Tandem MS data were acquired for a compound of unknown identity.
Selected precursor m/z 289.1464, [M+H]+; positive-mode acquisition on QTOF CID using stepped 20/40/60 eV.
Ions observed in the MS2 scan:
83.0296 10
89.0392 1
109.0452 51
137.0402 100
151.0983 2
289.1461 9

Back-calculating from [M+H]+, 289.1464 - 1.0073 yields a neutral mass of 288.1391 Da.
Against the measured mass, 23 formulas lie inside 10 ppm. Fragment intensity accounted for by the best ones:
C15H17FN4O +1.7 ppm, 100%
C12H18F2N4O2 -2.3 ppm, 100%
C13H22FN2O2P -4.1 ppm, 100%
C8H14F2N10 +7.0 ppm, 100%
Explained-intensity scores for C15H17FN4O and C8H14F2N10 are indistinguishable; the molecular formula is C15H17FN4O (+1.7 ppm, RDBE 9).
Interpreting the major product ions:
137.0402 C8H6FO+, loss of C7H12N4
109.0452 C7H6F+, loss of C8H12N4O; fluorobenzyl
Q: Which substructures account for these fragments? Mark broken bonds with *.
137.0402 *C(=O)c1ccc(F)cc1C
109.0452 *c1ccc(F)cc1C
The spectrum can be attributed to 1-(4-fluoro-2-methylbenzoyl)-2-(1H-1,2,4-triazol-3-yl)piperidine, C15H17FN4O, Cc1cc(F)ccc1C(=O)N1CCCCC1c1nc[nH]n1.
